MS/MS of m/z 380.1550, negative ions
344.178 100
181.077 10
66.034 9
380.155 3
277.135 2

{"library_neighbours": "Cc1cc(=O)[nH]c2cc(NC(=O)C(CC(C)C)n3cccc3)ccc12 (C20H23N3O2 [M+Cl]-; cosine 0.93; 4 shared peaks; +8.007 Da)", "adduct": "[M+Cl]-", "formula": "C19H24FN3O2", "rdbe": "9", "name": "2-fluoro-N,N-dimethyl-5-{[4-methyl-2-(1H-pyrrol-1-yl)pentanoyl]amino}benzamide", "smiles": "CC(C)CC(C(=O)Nc1ccc(F)c(C(=O)N(C)C)c1)n1cccc1", "instrument": "Orbitrap ID-X, MSn scans merged into one pseudo-MS2", "collision_energy": "NCE 15/20/40/60 merged"}
